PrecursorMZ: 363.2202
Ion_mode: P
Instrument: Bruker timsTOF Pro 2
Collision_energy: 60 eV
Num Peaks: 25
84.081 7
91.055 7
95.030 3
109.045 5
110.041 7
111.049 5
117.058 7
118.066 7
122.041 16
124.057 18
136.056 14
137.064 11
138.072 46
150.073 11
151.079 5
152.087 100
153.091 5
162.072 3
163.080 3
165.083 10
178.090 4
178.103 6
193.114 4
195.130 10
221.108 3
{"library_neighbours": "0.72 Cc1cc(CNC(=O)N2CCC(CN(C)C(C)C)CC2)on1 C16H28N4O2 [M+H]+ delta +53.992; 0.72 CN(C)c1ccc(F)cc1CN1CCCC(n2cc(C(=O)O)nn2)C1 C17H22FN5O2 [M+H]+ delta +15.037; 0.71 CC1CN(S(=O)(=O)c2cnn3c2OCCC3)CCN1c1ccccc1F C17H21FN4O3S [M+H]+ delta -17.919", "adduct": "[M+H]+", "neutral_mass": "362.2118", "candidate_formulas": "C19H27FN4O2 (+3.1 ppm), C16H31FN4O2S (-6.2 ppm), C14H27F5N4O (+6.7 ppm), C24H27FN2 (-8.0 ppm); 36 CHNOPSFCl formulas within 10 ppm", "formula": "C19H27FN4O2", "fragments": "165.083 C9H10FN2+; 152.087 C9H11FN+; 150.073 C9H9FN+; 138.072 C8H9FN+; 137.064 C8H8FN+; 136.056 C8H7FN+; 124.057 C7H7FN+; 122.041 C7H5FN+", "diagnostic_ions": "84.081 = tetrahydropyridinium (piperidine type)", "smiles": "N1(C(C)=O)CCC(NC(=O)N2CCN(c3ccccc3F)CC2C)CC1"}
